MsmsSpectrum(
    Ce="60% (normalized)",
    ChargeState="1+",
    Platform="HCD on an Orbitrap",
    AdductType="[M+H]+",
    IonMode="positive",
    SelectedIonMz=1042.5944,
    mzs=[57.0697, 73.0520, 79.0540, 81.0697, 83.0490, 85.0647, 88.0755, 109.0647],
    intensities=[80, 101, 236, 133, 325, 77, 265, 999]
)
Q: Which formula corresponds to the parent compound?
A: C53H87NO19
Q: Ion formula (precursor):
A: C53H88NO19+
Q: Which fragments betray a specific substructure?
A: 57.0697 = butyl cation
Q: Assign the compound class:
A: Carbohydrates and carbohydrate conjugates
Q: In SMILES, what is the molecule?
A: CCC1OC(=O)CC(OC(C)=O)C(C)C(OC2OC(C)C(OC3CC(C)(O)C(OC(=O)CC(C)C)C(C)O3)C(N(C)C)C2O)C(CC=O)CC(C)C(=O)C=CC(C)=CC1COC1OC(C)C(O)C(OC)C1OC
Q: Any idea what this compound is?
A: Tylvalosin
Q: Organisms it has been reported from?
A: Streptomyces thermotolerans
